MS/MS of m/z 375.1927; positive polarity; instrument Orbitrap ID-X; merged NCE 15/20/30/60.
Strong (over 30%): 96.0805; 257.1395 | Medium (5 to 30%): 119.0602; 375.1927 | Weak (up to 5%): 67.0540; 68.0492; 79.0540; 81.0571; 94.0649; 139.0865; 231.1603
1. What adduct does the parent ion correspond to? [M+H]+
2. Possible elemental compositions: C21H22N6O (-0.2 ppm), C21H30N2S2 (+1.0 ppm), C19H32FO2PS (+2.6 ppm); 38 CHNOPSFCl formulas within 5 ppm
3. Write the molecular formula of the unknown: C21H22N6O
4. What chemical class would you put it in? Benzenoids > Benzene and substituted derivatives > N-phenylureas
5. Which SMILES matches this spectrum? CN1CCC(NC(=O)Nc2ccc(C#N)cc2)CC1c1nc2ccccc2[nH]1
6. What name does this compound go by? Glasdegib
